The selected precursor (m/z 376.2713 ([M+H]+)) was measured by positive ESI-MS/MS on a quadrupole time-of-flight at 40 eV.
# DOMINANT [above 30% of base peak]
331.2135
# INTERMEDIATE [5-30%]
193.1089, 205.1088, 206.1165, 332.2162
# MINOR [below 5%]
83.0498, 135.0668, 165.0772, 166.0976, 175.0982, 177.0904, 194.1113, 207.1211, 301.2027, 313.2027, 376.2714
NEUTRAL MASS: 375.2634
PRECURSOR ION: C20H34N5O2+
FRAGMENTS: 331.2135 C18H27N4O2+, 205.1088 C10H13N4O+, 193.1089 C9H13N4O+
NEUTRAL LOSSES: C2H7N (dimethylamine or ethylamine) to 331.2135
FORMULA: C20H33N5O2
RDBE: 7
GROUPS: alcohol; tertiary amine; aniline nitrogen; pyrrolidine; pyrimidine
SMILES: CN(C)CC1CC(O)CN1c1cc(NCC(C)(C)C2=CCOCC2)ncn1
